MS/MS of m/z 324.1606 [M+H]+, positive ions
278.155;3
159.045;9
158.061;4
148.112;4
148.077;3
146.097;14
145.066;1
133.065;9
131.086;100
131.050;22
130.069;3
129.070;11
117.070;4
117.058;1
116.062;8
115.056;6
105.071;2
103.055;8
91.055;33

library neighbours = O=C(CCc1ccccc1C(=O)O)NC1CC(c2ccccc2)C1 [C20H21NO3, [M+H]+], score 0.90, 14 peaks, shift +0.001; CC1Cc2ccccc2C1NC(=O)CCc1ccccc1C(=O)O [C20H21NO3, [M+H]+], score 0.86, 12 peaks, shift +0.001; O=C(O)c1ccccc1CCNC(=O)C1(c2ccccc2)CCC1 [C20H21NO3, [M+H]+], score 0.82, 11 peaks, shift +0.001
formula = C20H21NO3
smiles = CCC1c2ccccc2CN1C(=O)CCc1ccccc1C(=O)O
instrument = Bruker timsTOF Pro 2
collision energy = 40 eV
ccs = 176.1
